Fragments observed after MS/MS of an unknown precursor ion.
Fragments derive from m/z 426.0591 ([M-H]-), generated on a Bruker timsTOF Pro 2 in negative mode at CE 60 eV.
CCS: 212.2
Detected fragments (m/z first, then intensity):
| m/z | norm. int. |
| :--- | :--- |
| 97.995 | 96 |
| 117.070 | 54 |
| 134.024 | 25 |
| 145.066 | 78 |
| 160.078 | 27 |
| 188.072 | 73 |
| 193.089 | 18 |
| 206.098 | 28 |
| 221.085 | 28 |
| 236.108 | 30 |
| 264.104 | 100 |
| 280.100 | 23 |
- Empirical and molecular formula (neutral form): C20H17N3O4S2
- Putative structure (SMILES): Cc1ccc2oc(C(=O)Nc3ccc(S(=O)(=O)Nc4nccs4)cc3)c(C)c2c1
- Identity: 3,5-dimethyl-N-{4-[(1,3-thiazol-2-yl)sulfamoyl]phenyl}-1-benzofuran-2-carboxamide
